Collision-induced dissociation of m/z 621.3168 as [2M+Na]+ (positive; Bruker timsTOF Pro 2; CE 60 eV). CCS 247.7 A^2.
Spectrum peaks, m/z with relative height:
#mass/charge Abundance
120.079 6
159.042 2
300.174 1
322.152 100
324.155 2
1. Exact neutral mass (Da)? 299.1634
2. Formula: C17H21N3O2
3. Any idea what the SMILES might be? CC1CCCCN1C(=O)COc1ccc(-n2cccn2)cc1
